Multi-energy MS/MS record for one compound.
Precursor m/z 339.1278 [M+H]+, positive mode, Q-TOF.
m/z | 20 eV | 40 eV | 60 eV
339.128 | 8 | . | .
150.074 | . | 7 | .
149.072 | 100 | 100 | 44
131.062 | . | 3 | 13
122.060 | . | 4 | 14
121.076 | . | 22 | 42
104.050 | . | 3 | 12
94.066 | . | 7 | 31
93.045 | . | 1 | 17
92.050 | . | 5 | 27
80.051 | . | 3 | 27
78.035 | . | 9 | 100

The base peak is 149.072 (C8H9N2O+) when the collision energy is low and 78.035 (C5H4N+) when it is high.
Which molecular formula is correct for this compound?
C18H18N4OS
Please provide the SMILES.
CN(C)c1ncccc1C(=O)Nc1ccc2nc(C3CC3)sc2c1
